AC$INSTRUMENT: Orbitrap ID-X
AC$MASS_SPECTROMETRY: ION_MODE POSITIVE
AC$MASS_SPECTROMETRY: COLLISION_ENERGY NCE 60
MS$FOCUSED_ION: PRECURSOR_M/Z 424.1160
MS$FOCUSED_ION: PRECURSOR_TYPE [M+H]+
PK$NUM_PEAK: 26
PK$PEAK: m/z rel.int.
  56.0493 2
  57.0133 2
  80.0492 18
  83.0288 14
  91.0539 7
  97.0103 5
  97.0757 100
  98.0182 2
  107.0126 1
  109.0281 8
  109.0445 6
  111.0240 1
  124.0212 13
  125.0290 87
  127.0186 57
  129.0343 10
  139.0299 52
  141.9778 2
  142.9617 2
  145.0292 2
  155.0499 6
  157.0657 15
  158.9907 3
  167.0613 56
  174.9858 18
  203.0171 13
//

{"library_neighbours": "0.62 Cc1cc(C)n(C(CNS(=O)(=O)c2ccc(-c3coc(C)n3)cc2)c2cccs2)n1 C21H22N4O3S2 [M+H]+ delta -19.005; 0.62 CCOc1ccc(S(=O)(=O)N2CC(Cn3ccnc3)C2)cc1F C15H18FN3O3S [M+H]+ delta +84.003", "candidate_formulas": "C19H22FN3O3S2 (+0.1 ppm), C27H18FNOS (-1.4 ppm), C10H20ClF2N7O7 (+1.5 ppm); 108 CHNOPSFCl formulas within 5 ppm", "formula": "C19H22FN3O3S2", "fragments": "174.9858 C6H4FO3S+, 125.0290 C6H7NS+, 97.0757 C5H9N2+", "smiles": "CCOc1ccc(S(=O)(=O)NCC(c2ccsc2)n2nc(C)cc2C)cc1F"}
